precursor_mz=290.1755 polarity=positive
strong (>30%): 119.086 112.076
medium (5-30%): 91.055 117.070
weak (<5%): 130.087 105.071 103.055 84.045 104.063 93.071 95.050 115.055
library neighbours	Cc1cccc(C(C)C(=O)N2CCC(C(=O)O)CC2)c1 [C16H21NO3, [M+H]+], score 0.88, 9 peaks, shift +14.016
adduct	[M+H]+
neutral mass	289.1678
formula	C17H23NO3
precursor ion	C17H24NO3+
fragments	119.086 C9H11+; 112.076 C6H10NO+; 91.055 C7H7+
diagnostic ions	91.055 = benzyl/tropylium
smiles	Cc1ccccc1C(C)CC(=O)NC1CCC(C(=O)O)C1
instrument	Bruker timsTOF Pro 2
collision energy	40 eV
ccs	169.7
